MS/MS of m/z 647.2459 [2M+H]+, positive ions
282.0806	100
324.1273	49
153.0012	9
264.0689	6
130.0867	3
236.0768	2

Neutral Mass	323.1191
Formula	C16H21NO4S
Precursor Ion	C32H43N2O8S2+
Fragments	324.1273 C16H22NO4S+, 282.0806 C13H16NO4S+, 264.0689 C13H14NO3S+, 153.0012 C7H5O2S+
Groups	carboxylic acid, amide, benzene ring, pyrrolidine
Smiles	CC(C)S(=O)c1ccc(C(=O)N2CCC(C)(C(=O)O)C2)cc1
Name	3-methyl-1-[4-(propane-2-sulfinyl)benzoyl]pyrrolidine-3-carboxylic acid
Instrument	Bruker timsTOF Pro 2
Collision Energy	40 eV
Ccs	242.6
